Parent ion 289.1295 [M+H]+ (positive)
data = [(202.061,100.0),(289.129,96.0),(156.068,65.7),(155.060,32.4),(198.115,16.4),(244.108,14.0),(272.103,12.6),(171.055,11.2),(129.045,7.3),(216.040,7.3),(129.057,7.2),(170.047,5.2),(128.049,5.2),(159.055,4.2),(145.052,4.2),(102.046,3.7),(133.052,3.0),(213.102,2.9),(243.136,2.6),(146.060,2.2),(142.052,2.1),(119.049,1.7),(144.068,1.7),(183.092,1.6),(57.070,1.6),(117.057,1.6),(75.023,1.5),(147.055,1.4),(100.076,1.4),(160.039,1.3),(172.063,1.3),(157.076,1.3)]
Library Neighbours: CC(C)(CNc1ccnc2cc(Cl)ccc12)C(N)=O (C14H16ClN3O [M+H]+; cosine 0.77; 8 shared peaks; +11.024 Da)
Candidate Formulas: C14H16N4O3 (-0.1 ppm), C13H24Cl2F2 (-0.3 ppm), C14H24O2S2 (+1.6 ppm), C11H17FN4O4 (-4.0 ppm), C13H20O7 (+4.6 ppm); 15 CHNOPSFCl formulas within 5 ppm
Formula: C14H16N4O3
Fragments: 272.103 C14H14N3O3+; 244.108 C13H14N3O2+; 202.061 C10H8N3O2+; 198.115 C13H14N2+; 171.055 C10H7N2O+; 156.068 C10H8N2+; 155.060 C10H7N2+; 129.045 C8H5N2+
Smiles: CC(C)(CNc1ccnc2c([N+](=O)[O-])cccc12)C(N)=O
Instrument: Orbitrap ID-X, MSn scans merged into one pseudo-MS2
Collision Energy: stepped or merged NCE 20/40/45/60
